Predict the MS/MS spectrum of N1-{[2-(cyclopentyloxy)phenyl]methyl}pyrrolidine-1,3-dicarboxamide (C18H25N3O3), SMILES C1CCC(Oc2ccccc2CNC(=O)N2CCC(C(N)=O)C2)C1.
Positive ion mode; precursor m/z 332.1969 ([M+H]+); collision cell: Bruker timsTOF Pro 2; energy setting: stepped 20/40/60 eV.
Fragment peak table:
>30%: [107.0494 [C7H7O+]]
5-30%: [77.0389 [C6H5+]; 79.0545 [C6H7+]; 98.0603 [C5H8NO+]; 141.0663 [C6H9N2O2+]; 158.0929 [C6H12N3O2+]; 175.1123 [C12H15O+]]
CCS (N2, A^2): 182.0
